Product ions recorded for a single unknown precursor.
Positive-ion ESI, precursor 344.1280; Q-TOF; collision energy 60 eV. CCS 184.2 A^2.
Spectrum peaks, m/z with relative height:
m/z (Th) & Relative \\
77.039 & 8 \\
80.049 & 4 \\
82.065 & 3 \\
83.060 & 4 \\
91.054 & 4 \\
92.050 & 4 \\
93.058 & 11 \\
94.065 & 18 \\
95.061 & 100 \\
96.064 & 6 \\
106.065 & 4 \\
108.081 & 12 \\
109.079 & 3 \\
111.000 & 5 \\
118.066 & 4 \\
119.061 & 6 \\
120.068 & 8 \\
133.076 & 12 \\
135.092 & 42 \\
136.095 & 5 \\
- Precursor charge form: [M+H]+
- Suggest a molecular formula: C17H18ClN5O
- Predicted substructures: tertiary amine; benzene ring; pyrrolidine; pyrazole; aryl chloride
- Give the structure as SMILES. n1c(-c2cccc(Cl)c2)noc1CN1CCCC1c1cnn(C)c1
